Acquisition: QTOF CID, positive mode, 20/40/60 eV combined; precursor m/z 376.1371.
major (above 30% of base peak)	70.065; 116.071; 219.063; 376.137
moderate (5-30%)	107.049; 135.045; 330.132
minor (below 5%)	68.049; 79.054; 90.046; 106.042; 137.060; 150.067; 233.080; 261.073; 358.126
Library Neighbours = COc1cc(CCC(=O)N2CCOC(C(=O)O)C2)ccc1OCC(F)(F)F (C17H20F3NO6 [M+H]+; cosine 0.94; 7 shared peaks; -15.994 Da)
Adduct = [M+H]+
Formula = C17H20F3NO5
Fragments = 219.063 C10H10F3O2+, 116.071 C5H10NO2+, 70.065 C4H8N+
Smiles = COc1cc(CCC(=O)N2CCCC2C(=O)O)ccc1OCC(F)(F)F
Name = 1-{3-[3-methoxy-4-(2,2,2-trifluoroethoxy)phenyl]propanoyl}pyrrolidine-2-carboxylic acid
